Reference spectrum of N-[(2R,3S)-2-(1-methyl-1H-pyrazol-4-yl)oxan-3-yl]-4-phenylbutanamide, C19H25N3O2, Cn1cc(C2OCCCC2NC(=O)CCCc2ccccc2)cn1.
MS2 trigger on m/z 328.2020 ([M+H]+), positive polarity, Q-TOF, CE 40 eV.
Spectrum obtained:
big peaks (above 30% of base peak) | 95.0612 [C5H7N2+] / 137.0718 [C7H9N2O+] / 165.1031 [C9H13N2O+]
mid-size peaks (5-30%) | 83.0496 [C5H7O+] / 83.0608 [C4H7N2+] / 91.0550 [C7H7+] / 109.0768 [C6H9N2+] / 129.0706 [C10H9+] / 182.1300 [C9H16N3O+]
Ion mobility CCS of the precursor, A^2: 173.1
